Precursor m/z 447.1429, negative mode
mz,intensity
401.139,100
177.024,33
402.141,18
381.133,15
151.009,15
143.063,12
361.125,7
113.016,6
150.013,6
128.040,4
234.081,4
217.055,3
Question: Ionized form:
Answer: [M+HCOO]-
Question: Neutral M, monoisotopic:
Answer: 402.1450
Question: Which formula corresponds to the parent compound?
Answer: C16H21F3N6OS
Question: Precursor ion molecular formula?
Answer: C17H22F3N6O3S-
Question: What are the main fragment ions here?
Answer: 401.139 C16H20F3N6OS-; 361.125 C16H18FN6OS-; 143.063 C6H8FN2O-
Question: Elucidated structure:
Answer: CC(C(=O)NCC1CC(Nc2ncnc3scnc23)C1)N(C)CC(F)(F)F
Question: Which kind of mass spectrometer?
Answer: Bruker timsTOF Pro 2
Question: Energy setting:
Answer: 20/40/60 eV combined
Question: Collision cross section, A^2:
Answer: 205.9
